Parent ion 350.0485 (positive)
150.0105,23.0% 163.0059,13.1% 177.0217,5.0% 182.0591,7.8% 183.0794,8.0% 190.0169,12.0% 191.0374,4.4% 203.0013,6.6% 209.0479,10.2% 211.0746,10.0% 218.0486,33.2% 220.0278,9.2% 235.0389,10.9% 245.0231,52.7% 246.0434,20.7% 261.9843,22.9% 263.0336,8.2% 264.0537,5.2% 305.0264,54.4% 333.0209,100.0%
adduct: [M+H]+
formula: C14H12ClN5O2S
fragments: 333.0209 C14H10ClN4O2S+; 305.0264 C13H10ClN4OS+; 261.9843 C11H5ClN3OS+; 245.0231 C11H6ClN4O+
class: Azoles / Pyrazoles
smiles: CC(Sc1nc2c(cnn2-c2cccc(Cl)c2)c(=O)[nH]1)C(N)=O
name: HS38
instrument: Orbitrap ID-X
collision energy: stepped or merged NCE 15/20/60
